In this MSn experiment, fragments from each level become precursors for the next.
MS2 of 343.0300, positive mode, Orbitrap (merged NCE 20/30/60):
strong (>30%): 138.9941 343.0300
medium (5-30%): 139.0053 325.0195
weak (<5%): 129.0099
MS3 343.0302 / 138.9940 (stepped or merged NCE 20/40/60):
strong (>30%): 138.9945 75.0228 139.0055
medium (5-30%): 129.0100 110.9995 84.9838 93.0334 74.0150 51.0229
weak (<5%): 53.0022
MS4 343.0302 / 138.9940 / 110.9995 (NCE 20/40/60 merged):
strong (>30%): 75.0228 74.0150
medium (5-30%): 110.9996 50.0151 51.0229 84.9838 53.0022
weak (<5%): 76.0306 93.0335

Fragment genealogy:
C17H12ClN2O2S+, minus C10H8N2OS gives C7H4ClO+, minus CO gives C6H4Cl+
Adduct	[M+H]+
Formula	C17H11ClN2O2S
Smiles	O=C(Nc1nc2c(s1)COc1ccccc1-2)c1ccccc1Cl
